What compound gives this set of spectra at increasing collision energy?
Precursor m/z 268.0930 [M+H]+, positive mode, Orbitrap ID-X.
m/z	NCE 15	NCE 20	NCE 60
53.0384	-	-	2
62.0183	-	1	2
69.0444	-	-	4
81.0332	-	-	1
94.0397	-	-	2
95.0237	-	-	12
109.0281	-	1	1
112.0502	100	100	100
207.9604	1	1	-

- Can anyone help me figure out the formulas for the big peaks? 112.0502 C4H6N3O+; 95.0237 C4H3N2O+
- Formula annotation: C11H13N3O5
- Proposed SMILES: C#CC1(O)C(CO)OC(n2ccc(N)nc2=O)C1O
- What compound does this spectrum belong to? ethynylcytidine
